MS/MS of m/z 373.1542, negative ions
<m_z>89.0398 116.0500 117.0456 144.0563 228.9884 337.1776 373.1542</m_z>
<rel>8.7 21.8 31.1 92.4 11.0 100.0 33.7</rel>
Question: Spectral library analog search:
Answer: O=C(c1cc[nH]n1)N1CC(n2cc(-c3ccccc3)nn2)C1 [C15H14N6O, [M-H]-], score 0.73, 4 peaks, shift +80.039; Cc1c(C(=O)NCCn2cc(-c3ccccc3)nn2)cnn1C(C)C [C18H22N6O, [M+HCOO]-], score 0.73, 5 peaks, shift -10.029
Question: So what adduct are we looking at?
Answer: [M+Cl]-
Question: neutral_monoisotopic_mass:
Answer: 338.1855
Question: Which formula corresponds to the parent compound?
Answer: C18H22N6O
Question: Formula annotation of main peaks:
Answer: 337.1776 C18H21N6O-; 144.0563 C8H6N3-; 117.0456 C7H5N2-
Question: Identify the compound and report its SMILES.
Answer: CC(C)c1cc(C(=O)NCCn2cc(-c3ccccc3)nn2)n(C)n1
Question: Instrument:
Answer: Orbitrap ID-X, MSn scans merged into one pseudo-MS2
Question: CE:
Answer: NCE 15/20/40/60 merged
